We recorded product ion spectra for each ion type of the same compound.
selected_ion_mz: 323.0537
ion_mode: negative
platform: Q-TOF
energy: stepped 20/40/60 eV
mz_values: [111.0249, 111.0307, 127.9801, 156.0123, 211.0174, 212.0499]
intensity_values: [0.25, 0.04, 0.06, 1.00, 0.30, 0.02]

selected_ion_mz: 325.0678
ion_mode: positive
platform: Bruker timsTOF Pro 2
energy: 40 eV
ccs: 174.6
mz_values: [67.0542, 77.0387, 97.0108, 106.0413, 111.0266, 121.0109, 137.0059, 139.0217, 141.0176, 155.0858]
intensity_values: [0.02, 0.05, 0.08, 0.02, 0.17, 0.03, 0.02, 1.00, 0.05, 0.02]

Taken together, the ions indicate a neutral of 324.0610 from 323.0537 as [M-H]-, 324.0605 from 325.0678 as [M+H]+.
FORMULA	C14H16N2O3S2
FRAGMENTS	from the [M+H]+ precursor, 139.0217 C7H7OS+, 111.0266 C6H7S+, 97.0108 C5H5S+
SMILES	CCOC(=O)c1csc(CNC(=O)c2sccc2CC)n1
